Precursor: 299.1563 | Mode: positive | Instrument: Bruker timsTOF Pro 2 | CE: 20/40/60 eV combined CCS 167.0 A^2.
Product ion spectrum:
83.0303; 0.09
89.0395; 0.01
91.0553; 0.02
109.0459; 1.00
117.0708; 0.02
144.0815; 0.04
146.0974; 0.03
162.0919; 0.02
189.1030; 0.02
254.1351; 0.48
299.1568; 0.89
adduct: [M+H]+
precursor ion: C18H20FN2O+
fragments: 254.1351 C17H17FN+, 109.0459 C7H6F+
formula: C18H19FN2O
groups: amide; tertiary amine; benzene ring; pyrrolidine; aryl fluoride
smiles: NC(=O)C1(c2ccccc2)CCN(Cc2ccccc2F)C1
